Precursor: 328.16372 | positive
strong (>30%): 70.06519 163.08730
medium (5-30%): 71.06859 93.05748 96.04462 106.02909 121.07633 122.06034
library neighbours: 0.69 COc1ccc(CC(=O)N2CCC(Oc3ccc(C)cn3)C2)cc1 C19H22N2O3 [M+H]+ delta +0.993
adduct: [M+Na]+
candidate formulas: C9H23N9OS (-0.4 ppm), C16H23N3O3 (+1.8 ppm), C15H28ClNO3 (-4.2 ppm), C11H24ClN7O (+4.6 ppm); 7 CHNOPSFCl formulas within 5 ppm
formula: C16H23N3O3
fragments: 163.08730 C9H11N2O+, 121.07633 C7H9N2+, 70.06519 C4H8N+
instrument: Orbitrap ID-X
collision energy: NCE 60
